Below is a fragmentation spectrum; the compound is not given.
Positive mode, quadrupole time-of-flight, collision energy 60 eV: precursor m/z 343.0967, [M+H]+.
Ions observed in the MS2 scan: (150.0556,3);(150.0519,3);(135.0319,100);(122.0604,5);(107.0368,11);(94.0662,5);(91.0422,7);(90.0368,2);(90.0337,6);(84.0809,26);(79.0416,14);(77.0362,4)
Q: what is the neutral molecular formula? C14H18N2O6S. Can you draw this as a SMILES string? COC(=O)Nc1ccc(S(=O)(=O)N2CCCCC2C(=O)O)cc1.
